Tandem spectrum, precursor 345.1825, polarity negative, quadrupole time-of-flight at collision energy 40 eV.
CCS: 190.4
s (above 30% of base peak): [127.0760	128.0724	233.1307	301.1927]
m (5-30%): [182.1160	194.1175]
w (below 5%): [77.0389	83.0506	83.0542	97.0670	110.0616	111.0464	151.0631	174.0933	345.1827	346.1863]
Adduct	[M-H]-
Neutral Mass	346.1893
Precursor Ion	C19H25N2O4-
Fragments	301.1927 C18H25N2O2-, 233.1307 C13H17N2O2-, 194.1175 C11H16NO2-, 128.0724 C6H10NO2-, 127.0760 C7H11O2-
Neutral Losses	CO2 (carbon dioxide) to 301.1927
Formula	C19H26N2O4
Rdbe	8
Groups	carboxylic acid, amide, tertiary amine, benzene ring, piperidine
Smiles	C1CCCOC1C(=O)NC1(C(=O)O)CCCN(Cc2ccccc2)C1
